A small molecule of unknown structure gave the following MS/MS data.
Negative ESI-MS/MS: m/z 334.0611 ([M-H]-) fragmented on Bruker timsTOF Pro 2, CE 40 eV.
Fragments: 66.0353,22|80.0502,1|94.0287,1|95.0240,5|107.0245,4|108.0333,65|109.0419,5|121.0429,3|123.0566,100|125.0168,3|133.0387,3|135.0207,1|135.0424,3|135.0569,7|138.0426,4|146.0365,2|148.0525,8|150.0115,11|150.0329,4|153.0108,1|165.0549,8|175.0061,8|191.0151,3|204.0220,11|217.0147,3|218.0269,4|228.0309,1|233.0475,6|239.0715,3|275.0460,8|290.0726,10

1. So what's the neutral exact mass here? 335.0673
2. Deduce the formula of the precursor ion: C15H13ClN3O4-
3. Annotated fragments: 290.0726 C14H13ClN3O2-; 150.0115 C8H5ClN-; 148.0525 C7H6N3O-
4. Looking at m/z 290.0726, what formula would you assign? C14H13ClN3O2-
5. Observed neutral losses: CO2 (carbon dioxide) to 290.0726
6. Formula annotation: C15H14ClN3O4
7. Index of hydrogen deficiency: 10
8. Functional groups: carboxylic acid, amide, benzene ring, aryl chloride
9. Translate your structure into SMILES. Cn1nc(C(=O)N(CC(=O)O)Cc2ccc(Cl)cc2)ccc1=O
